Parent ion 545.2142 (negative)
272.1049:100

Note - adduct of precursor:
[2M-H]-
Give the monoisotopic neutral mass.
273.1113
Proposed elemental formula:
C14H15N3O3
Proposed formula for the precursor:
C28H29N6O6-
rdbe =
9
Which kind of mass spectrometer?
Bruker timsTOF Pro 2
Energy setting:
20 eV
Collision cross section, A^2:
225.7
